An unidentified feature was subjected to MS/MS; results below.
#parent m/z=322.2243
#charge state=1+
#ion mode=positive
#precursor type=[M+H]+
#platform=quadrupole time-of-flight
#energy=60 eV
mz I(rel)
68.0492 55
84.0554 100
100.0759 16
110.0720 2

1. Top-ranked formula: C16H27N5O2
2. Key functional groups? methoxy; urea; pyrrolidine
3. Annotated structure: COC1CC(c2nncn2C)N(C(=O)NC(C)C2CCCC2)C1
